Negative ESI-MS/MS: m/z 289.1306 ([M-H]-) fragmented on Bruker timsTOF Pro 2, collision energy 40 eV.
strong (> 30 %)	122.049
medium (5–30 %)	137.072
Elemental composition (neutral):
C14H18N4O3
Annotated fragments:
137.072 C7H9N2O-, 122.049 C6H6N2O-
Candidate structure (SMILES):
CCc1onc(C)c1NC(=O)Nc1cc(C)cnc1OC
